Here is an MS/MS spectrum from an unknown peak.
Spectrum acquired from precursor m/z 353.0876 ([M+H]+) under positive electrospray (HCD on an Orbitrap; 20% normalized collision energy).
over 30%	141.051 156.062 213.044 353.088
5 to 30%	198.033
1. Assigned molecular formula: C15H14F2N4O2S
2. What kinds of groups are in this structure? sulfonamide; benzene ring; pyridine; pyrazole; aryl fluoride
3. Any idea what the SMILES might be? CC(NS(=O)(=O)c1cnc2c(cnn2C)c1)c1c(F)cccc1F
